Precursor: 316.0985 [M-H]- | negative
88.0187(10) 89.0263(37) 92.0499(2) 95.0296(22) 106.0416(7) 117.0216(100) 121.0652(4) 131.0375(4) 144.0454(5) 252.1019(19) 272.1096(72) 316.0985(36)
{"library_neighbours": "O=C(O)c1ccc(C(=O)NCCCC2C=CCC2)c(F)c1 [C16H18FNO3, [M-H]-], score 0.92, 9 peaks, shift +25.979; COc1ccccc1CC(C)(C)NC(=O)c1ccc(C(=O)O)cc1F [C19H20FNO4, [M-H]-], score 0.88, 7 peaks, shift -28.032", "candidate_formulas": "C10H24NO6PS (-1.3 ppm), C17H16FNO4 (-1.8 ppm), C8H18F2N5O4P (-2.1 ppm), C12H19F4NO2S (-4.7 ppm), C13H20NO6P (+9.3 ppm); 54 CHNOPSFCl formulas within 10 ppm", "formula": "C17H16FNO4", "rdbe": "10", "smiles": "COc1ccccc1CCNC(=O)c1ccc(C(=O)O)cc1F", "instrument": "Bruker timsTOF Pro 2", "collision_energy": "stepped 20/40/60 eV", "ccs": "191.7"}
